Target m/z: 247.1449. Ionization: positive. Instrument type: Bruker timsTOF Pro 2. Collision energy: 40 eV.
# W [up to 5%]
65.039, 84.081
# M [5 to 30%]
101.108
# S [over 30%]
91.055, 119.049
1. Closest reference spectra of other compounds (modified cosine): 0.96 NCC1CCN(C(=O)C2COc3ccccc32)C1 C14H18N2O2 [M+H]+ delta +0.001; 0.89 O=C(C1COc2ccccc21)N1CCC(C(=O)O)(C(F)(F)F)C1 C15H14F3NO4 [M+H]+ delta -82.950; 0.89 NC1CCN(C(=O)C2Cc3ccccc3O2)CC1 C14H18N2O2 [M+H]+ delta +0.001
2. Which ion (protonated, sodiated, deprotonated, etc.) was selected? [M+H]+
3. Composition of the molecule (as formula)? C14H18N2O2
4. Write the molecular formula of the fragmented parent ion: C14H19N2O2+
5. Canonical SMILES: CC1CNCCN1C(=O)C1COc2ccccc21
